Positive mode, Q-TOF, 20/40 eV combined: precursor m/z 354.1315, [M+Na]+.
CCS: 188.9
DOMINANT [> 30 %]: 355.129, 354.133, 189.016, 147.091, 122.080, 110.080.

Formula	C18H21NO5
Precursor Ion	C18H21NNaO5+
Fragments	189.016 C8H6NaO4+
Groups	carboxylic acid, amide, benzene ring, furan
Smiles	Cc1coc(CC(=O)O)c1C(=O)N(C)c1ccc(OC(C)C)cc1
